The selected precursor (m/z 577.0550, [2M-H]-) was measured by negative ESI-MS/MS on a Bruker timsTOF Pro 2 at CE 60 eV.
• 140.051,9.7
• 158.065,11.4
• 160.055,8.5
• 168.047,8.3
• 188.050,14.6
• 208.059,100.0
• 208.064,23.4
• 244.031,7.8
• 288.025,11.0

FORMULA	C12H10ClF2NO3
FRAGMENTS	288.025 C12H9ClF2NO3-
SMILES	CC1(C(=O)Nc2ccc(Cl)c(C(=O)O)c2)CC1(F)F
